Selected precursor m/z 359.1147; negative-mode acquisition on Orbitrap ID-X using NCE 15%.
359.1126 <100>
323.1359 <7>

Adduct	[M+Cl]-
Formula	C17H19F3N2O
Smiles	c1cc(F)c(F)c(F)c1NC(=O)NC12CC3CC(CC(C3)C1)C2
